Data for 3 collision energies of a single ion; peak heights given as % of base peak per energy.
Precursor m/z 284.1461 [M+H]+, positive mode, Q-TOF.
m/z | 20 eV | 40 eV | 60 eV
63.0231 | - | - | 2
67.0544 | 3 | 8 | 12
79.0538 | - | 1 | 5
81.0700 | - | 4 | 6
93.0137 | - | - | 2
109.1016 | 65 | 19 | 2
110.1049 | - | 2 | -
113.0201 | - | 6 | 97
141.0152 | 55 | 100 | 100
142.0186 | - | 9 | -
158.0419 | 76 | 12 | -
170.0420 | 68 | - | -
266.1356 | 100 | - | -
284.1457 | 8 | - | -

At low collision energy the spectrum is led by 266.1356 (C15H18F2NO+); at high energy, 141.0152 (C7H3F2O+) takes over.
- What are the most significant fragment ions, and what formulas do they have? 266.1356 C15H18F2NO+, 170.0420 C8H6F2NO+, 158.0419 C7H6F2NO+, 141.0152 C7H3F2O+, 113.0201 C6H3F2+, 109.1016 C8H13+, 67.0544 C5H7+
- Elemental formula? C15H19F2NO2
- Structural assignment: CC1(CNC(=O)c2cccc(F)c2F)CCCCC1O
